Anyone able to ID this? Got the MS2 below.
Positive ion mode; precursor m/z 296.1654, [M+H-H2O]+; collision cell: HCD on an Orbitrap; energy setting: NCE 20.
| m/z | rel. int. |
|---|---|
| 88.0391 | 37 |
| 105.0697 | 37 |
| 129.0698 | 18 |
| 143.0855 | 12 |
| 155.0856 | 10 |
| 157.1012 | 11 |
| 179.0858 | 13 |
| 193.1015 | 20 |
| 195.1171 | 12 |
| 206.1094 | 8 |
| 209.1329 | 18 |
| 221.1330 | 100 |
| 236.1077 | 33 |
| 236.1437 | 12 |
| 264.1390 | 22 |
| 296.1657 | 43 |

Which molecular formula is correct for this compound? C19H23NO3
State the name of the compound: Mavoglurant
Compound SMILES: COC(=O)N1CCC2C1CCCC2(O)C#Cc1cccc(C)c1
